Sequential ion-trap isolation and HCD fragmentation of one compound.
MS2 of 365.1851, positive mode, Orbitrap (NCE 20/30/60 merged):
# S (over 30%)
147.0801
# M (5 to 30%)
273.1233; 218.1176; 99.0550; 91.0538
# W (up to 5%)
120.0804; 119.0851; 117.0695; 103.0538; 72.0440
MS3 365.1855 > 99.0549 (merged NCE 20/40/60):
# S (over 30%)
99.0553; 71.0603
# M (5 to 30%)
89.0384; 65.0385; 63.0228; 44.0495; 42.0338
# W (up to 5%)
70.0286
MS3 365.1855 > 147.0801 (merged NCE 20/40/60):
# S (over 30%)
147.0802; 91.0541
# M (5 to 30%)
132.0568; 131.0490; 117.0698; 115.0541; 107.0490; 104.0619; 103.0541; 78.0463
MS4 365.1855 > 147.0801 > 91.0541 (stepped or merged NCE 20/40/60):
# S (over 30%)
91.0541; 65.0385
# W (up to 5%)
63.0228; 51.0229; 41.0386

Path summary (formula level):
C22H25N2O3+ -(C18H18O2)-> C4H7N2O+
C22H25N2O3+ -(C12H14N2O2)-> C10H11O+ -(C3H4O)-> C7H7+
{"adduct": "[M+H]+", "formula": "C22H24N2O3", "smiles": "c1(C2C(=O)NCCN2C(=O)C2CCc3ccc(OC)cc32)ccccc1C"}
